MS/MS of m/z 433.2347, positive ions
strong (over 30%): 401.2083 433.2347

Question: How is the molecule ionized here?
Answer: [M+H]+
Question: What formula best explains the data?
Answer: C24H28N6O2
Question: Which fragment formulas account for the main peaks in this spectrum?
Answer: 401.2083 C23H25N6O+
Question: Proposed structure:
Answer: COC(=O)c1cnc(N2CCN(c3nnc(Cc4ccccc4)c(C)c3C)CC2C)cn1
Question: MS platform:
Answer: Orbitrap ID-X
Question: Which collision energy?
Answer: NCE 20%
